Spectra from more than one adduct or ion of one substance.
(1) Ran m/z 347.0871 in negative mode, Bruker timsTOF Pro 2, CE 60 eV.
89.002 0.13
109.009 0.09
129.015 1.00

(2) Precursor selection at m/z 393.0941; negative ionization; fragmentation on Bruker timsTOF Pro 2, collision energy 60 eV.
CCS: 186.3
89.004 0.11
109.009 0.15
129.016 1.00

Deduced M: 348.0944 from 347.0871 as [M-H]-; 348.0959 from 393.0941 as [M+HCOO]-.
1. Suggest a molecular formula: C14H18F2N2O4S
2. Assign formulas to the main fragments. from the [M-H]- precursor, 109.009 C6H2FO-, 89.002 C6HO-
3. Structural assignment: CS(=O)(=O)C1CCN(C(=O)NCCOc2ccc(F)cc2F)C1
